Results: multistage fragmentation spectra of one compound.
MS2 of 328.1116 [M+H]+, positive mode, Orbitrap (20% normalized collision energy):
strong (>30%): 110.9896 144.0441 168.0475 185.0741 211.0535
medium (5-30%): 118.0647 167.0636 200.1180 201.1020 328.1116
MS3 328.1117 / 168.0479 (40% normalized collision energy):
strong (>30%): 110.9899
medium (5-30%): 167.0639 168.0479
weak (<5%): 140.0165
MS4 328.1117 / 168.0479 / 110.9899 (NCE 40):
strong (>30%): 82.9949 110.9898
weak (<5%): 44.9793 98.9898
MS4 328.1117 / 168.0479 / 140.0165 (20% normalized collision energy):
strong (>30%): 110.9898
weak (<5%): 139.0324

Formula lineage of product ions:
C17H18N3O2S+, minus C9H8N2O gives C8H10NOS+, minus C3H7N gives C5H3OS+
C17H18N3O2S+, minus C9H8N2O gives C8H10NOS+, minus C2H4 gives C6H6NOS+
{"formula": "C17H17N3O2S", "class": "Organoheterocyclic compounds > Indoles and derivatives > Indolecarboxylic acids and derivatives", "smiles": "O=C(NCCCNC(=O)c1cccs1)c1cc2ccccc2[nH]1"}
